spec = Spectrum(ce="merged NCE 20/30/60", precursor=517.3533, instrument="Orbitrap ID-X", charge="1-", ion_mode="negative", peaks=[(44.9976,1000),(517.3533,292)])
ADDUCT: [M+HCOO]-
CANDIDATE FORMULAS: C30H48O4 (-0.3 ppm), C20H46F2N6O4 (+0.5 ppm), C25H48F4O3 (+2.4 ppm); 18 CHNOPSFCl formulas within 5 ppm
FORMULA: C30H48O4
CLASS: Lipids and lipid-like molecules / Prenol lipids
NAME: Alisol G
SMILES: C=C(C)C(O)C(O)CC(C)C1=C2CC(O)C3C4(C)CCC(=O)C(C)(C)C4CCC3(C)C2(C)CC1
REPORTED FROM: Alisma plantago-aquatica
